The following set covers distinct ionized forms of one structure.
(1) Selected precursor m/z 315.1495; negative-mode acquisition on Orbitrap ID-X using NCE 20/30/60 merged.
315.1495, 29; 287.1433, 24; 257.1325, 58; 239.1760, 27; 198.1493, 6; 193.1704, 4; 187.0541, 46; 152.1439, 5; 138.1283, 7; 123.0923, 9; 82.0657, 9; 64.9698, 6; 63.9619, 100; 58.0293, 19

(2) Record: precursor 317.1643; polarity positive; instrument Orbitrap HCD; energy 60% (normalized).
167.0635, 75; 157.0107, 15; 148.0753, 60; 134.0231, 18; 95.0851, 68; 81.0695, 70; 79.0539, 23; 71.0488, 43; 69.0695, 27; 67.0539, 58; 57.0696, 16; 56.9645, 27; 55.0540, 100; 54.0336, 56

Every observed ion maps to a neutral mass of 316.1568 from 315.1495 as [M-H]-; 316.1570 from 317.1643 as [M+H]+.
What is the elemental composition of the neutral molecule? C13H24N4O3S
MS2 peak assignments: from the [M-H]- precursor, 152.1439 C10H18N-, 138.1283 C9H16N-, 82.0657 C5H8N-, 64.9698 HO2S-, 63.9619 O2S-
Structural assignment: CCC(CC)C1CC(NS(=O)(=O)c2cn(C)nn2)CCO1
